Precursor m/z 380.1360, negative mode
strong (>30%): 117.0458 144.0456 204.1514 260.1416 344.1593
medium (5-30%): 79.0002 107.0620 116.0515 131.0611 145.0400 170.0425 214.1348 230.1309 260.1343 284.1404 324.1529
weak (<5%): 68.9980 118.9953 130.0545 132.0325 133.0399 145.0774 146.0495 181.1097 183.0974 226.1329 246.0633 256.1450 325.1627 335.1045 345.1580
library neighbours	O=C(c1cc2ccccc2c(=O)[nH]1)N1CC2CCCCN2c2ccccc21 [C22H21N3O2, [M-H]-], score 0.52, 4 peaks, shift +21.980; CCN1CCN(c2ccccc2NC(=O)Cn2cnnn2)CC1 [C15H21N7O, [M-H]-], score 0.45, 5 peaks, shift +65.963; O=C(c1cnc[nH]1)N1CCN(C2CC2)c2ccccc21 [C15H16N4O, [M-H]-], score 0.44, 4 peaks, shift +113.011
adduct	[M+Cl]-
formula	C16H22F3N3O2
neutral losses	ClH (hydrogen chloride) to 344.1593
smiles	C(=O)(COCC(F)(F)F)Nc1ccccc1NC1CCN(C)CC1
instrument	Bruker timsTOF Pro 2
collision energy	40 eV
ccs	188.0
